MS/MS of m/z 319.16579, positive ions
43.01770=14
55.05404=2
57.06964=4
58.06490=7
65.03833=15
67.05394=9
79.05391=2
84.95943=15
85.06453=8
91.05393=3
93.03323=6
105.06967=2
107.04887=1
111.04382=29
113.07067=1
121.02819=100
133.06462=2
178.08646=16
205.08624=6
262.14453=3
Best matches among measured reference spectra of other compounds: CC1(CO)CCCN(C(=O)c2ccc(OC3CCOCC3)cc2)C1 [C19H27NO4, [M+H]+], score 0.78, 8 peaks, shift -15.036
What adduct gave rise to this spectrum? [M+H]+
Formula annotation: C17H22N2O4
Major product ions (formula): 178.08646 C10H12NO2+; 121.02819 C7H5O2+; 93.03323 C6H5O+; 85.06453 C5H9O+; 67.05394 C5H7+; 65.03833 C5H5+; 58.06490 C3H8N+; 43.01770 C2H3O+
Structural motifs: amide; lactam; benzene ring; piperazine
Annotation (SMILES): CN1CCN(C(=O)c2cccc(OCC3CCCO3)c2)CC1=O
Which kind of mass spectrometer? Orbitrap ID-X
Collision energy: NCE 60%
